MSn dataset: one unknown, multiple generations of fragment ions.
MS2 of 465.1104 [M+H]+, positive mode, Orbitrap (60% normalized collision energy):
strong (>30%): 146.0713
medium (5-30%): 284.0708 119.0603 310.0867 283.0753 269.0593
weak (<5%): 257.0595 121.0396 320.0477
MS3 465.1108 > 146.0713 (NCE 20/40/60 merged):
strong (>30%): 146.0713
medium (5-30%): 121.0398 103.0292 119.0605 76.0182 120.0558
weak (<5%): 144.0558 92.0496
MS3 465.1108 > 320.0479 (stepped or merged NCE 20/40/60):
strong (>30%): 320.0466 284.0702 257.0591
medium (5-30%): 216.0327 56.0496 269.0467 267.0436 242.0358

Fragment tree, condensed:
C22H19Cl2N8+ -(C14H11Cl2N5)-> C8H8N3+
C22H19Cl2N8+ -(C8H7N3)-> C14H12Cl2N5+
Formula: C22H18Cl2N8
Smiles: Cc1cnc(-c2cnc(NCCNc3ccc(C#N)cn3)nc2-c2ccc(Cl)cc2Cl)[nH]1
